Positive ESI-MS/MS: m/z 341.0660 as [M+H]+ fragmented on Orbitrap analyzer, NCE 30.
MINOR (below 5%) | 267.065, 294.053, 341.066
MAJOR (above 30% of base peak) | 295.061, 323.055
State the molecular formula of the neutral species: C18H12O7. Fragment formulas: 323.055 C18H11O6+, 295.061 C17H11O5+, 267.065 C16H11O4+. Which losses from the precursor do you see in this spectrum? H2O (water) to 323.055. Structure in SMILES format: COc1c2c(cc3oc4cccc(O)c4c(=O)c13)OC1OC=CC21O. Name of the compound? Austocystin I.
